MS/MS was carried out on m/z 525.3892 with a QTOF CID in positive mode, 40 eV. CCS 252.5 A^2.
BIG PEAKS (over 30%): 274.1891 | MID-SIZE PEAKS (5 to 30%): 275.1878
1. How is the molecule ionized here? [2M+Na]+
2. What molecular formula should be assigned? C14H25N3O
3. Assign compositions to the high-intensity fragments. 274.1891 C14H25N3NaO+
4. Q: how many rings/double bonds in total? 4
